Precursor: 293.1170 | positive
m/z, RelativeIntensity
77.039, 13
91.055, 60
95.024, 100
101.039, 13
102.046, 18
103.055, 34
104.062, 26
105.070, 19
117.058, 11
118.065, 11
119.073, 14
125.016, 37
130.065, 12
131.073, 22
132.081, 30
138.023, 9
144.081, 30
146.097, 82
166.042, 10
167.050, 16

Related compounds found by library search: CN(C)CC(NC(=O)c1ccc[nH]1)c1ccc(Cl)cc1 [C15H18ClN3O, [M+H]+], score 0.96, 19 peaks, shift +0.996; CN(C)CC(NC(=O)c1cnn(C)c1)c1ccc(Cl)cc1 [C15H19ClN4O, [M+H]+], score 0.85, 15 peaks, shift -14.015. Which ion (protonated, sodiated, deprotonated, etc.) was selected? [M+H]+. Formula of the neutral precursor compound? C14H17ClN4O. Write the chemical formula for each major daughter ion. 146.097 C10H12N+; 125.016 C7H6Cl+; 103.055 C8H7+; 95.024 C4H3N2O+; 91.055 C7H7+. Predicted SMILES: CN(C)CC(NC(=O)c1cc[nH]n1)c1ccc(Cl)cc1. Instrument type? Bruker timsTOF Pro 2. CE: 60 eV. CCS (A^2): 170.7.
